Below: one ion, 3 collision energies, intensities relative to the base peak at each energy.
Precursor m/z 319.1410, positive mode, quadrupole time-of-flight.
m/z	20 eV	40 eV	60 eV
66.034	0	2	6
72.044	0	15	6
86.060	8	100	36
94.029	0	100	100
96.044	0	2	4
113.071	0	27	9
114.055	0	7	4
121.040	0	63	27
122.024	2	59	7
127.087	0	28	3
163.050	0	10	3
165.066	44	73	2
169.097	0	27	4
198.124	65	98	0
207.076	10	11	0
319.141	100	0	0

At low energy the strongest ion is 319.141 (C15H19N4O4+), but at high energy 94.029 (C5H4NO+) outgrows it.
{"adduct": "[M+H]+", "fragments": "207.076 C10H11N2O3+, 198.124 C9H16N3O2+, 169.097 C8H13N2O2+, 165.066 C8H9N2O2+, 127.087 C6H11N2O+, 122.024 C6H4NO2+, 121.040 C6H5N2O+, 113.071 C5H9N2O+", "formula": "C15H18N4O4", "smiles": "CC(C)c1nnc(C2CN(C(=O)c3ncccc3O)CCO2)o1"}
